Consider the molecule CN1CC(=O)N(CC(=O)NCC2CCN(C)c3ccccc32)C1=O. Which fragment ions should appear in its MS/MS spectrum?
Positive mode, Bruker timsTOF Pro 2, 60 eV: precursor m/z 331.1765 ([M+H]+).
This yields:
++ (5–30 %):
99.0551 [C4H7N2O+]	120.0813 [C8H10N+]	143.0741 [C10H9N+]	158.0967 [C11H12N+]	160.1121 [C11H14N+]
+++ (> 30 %):
91.0543 [C7H7+]	117.0575 [C8H7N+]	118.0651 [C8H8N+]	130.0653 [C9H8N+]	131.0729 [C9H9N+]	132.0808 [C9H10N+]	144.0811 [C10H10N+]
Ion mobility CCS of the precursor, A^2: 171.4
